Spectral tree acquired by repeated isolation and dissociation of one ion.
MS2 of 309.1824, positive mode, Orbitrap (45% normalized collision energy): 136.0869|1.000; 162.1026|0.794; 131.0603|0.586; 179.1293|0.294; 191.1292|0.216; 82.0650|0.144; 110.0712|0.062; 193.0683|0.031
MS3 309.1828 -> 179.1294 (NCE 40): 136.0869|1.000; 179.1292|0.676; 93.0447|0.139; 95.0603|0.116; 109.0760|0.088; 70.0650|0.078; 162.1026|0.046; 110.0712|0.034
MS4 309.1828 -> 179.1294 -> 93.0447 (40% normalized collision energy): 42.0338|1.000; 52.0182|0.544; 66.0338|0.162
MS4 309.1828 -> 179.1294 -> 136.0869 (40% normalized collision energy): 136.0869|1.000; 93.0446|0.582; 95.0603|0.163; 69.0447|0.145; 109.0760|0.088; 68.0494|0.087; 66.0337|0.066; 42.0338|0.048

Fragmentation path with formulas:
C17H21N6+ -(C8H6N2)-> C9H15N4+ -(C4H10N2)-> C5H5N2+
C17H21N6+ -(C8H6N2)-> C9H15N4+ -(C2H5N)-> C7H10N3+
- How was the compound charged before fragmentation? [M+H]+
- Formula: C17H20N6
- Structure, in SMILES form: Cc1nccc(N2CCN(Cc3nc4ccccc4[nH]3)CC2)n1
